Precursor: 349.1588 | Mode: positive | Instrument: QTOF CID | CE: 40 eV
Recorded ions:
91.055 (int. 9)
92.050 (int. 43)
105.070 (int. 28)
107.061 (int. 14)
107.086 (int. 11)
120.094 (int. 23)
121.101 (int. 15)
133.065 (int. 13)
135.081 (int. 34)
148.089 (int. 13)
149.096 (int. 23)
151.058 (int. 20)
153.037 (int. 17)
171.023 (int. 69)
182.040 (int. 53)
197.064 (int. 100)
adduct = [M+H]+
neutral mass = 348.1508
precursor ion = C18H25N2O3S+
fragments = 197.064 C10H13O2S+; 182.040 C9H10O2S+; 151.058 C9H11S+; 149.096 C10H13O+; 135.081 C9H11O+; 120.094 C9H12+; 105.070 C8H9+; 92.050 C6H6N+
formula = C18H24N2O3S
rdbe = 8
groups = sulfonamide; benzene ring; pyridine
smiles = c1ccc(CNS(=O)(=O)c2cc(C(C)C)c(C)cc2OCC)nc1
